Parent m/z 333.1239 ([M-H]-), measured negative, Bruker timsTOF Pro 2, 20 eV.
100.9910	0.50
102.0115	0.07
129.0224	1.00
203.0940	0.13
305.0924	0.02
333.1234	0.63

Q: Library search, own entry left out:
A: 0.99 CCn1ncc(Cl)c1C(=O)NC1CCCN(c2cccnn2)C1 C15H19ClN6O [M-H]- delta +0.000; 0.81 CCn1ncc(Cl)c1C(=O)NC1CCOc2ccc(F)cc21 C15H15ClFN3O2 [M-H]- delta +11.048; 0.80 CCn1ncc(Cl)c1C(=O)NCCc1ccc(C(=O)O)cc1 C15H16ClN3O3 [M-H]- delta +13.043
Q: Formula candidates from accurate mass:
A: C10H16F2N8O3 (-0.5 ppm), C15H19ClN6O (+0.9 ppm), C13H18N8OS (-3.7 ppm), C12H22F4N2O2S (-7.9 ppm); 64 CHNOPSFCl formulas within 10 ppm
Q: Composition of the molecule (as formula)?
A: C15H19ClN6O
Q: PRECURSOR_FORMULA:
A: C15H18ClN6O-
Q: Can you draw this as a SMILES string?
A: CCn1ncc(Cl)c1C(=O)NCC1CCCN1c1cccnn1
Q: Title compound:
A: 4-chloro-1-ethyl-N-{[1-(pyridazin-3-yl)pyrrolidin-2-yl]methyl}-1H-pyrazole-5-carboxamide
